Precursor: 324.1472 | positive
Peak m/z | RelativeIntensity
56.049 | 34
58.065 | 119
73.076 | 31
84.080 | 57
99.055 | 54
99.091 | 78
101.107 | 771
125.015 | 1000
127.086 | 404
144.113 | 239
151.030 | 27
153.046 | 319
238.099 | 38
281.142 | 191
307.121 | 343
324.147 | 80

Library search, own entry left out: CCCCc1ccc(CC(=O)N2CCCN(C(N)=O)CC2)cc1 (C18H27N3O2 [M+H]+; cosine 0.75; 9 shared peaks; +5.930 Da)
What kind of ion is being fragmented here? [M+H]+
Determine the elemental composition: C16H22ClN3O2
Which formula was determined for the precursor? C16H23ClN3O2+
List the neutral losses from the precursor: H3N (ammonia) to 307.121; CHNO (isocyanic acid) to 281.142
Any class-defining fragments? 125.015 = chlorobenzyl
Contained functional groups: amide, urea, benzene ring, aryl chloride
What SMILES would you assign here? CC(Cc1cccc(Cl)c1)C(=O)N1CCCN(C(N)=O)CC1
Which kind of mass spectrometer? Orbitrap ID-X
Collision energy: stepped or merged NCE 20/30/60
